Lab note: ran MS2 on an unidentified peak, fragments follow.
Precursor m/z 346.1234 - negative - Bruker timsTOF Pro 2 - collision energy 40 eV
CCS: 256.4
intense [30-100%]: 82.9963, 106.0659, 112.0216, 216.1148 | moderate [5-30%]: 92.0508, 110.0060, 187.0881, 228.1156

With [M+HCOO]- as the ion type, we get M = 346.1234 - 44.9982 = 301.1252.
Taking C16H19N3OS from the 32 candidates at 10 ppm (+1.0 ppm error, RDBE 9).
Explaining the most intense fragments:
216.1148 C12H14N3O-, loss of C5H6O2S
187.0881 C11H11N2O-, loss of C6H9NO2S
112.0216 C5H6NS-, loss of C12H14N2O3
110.0060 C5H4NS-, loss of C12H16N2O3
106.0659 C7H8N-, loss of C10H12N2O3S
92.0508 C6H6N-, loss of C11H14N2O3S
82.9963 C4H3S-, loss of C13H17N3O3
Hit: 1-(1-phenylpyrrolidin-3-yl)-3-[(thiophen-2-yl)methyl]urea, C16H19N3OS, c1csc(CNC(=O)NC2CCN(c3ccccc3)C2)c1
